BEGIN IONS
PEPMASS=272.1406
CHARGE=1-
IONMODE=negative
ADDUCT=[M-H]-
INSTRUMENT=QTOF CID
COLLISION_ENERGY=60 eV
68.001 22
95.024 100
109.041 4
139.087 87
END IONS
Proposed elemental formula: C15H19N3O2. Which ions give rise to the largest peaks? 68.001 C2N2O-. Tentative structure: CCC(CC)C(=O)Nc1nonc1-c1ccc(C)cc1.
